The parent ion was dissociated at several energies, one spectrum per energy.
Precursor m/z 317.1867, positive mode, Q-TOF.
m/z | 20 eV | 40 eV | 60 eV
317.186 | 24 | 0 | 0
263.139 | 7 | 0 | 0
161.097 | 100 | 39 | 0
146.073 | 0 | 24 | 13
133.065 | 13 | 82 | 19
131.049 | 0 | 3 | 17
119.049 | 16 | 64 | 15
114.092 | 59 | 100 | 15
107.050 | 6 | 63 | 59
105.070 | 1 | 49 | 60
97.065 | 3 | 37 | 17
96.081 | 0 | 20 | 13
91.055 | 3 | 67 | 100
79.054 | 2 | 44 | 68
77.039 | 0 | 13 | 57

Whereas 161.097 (C11H13O+) is the most intense fragment under gentle conditions, 91.055 (C7H7+) prevails under harsh ones.
adduct	[M+H]+
fragments	161.097 C11H13O+, 146.073 C10H10O+, 133.065 C9H9O+, 131.049 C9H7O+, 119.049 C8H7O+, 114.092 C6H12NO+, 107.050 C7H7O+, 105.070 C8H9+
formula	C18H24N2O3
smiles	O=C(NCc1ccccc1OC1CCC1)NC1CC2CCC1O2
